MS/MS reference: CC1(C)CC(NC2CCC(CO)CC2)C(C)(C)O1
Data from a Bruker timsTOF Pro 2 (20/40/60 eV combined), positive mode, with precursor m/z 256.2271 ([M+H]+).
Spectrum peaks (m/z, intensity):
Strong [>30%] at m/z 200.165 [C11H22NO2+].
Medium [5-30%] at m/z 67.055 [C5H7+], 70.065 [C4H8N+], 88.076 [C4H10NO+], 95.086 [C7H11+], 182.154 [C11H20NO+], 256.227 [C15H30NO2+].
Weak [<5%] at m/z 93.070 [C7H9+].
